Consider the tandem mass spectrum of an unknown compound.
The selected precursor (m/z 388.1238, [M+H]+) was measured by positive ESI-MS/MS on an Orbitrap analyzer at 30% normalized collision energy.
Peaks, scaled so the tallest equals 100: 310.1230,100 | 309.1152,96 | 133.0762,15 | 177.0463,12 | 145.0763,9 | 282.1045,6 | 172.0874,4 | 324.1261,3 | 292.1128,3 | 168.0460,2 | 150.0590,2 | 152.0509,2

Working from [M+H]+: M = 388.1238 - 1.0073 = 387.1165 Da.
Elemental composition C18H18FN5O2S (0.0 ppm, RDBE 12), picked from 63 formulas within 5 ppm.
Product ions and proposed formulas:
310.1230 C17H15FN4O+, loss of CH4NOS
309.1152 C17H14FN4O+, loss of CH5NOS
Putative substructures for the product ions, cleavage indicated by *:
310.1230 *Cc1cccc(Nc2ncnc(-c3ccc(F)cc3OC)n2)c1
309.1152 *Cc1cccc(Nc2ncnc(-c3ccc(F)cc3OC)n2)c1
The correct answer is Atuveciclib, C18H18FN5O2S, SMILES c1(CS(C)(=N)=O)cccc(Nc2ncnc(-c3ccc(F)cc3OC)n2)c1.
